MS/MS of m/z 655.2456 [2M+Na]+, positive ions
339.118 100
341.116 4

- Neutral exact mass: 316.1279
- What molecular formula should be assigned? C14H24N2O2S2
- MS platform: Bruker timsTOF Pro 2
- Collision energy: 20 eV
- Collision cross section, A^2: 261.5
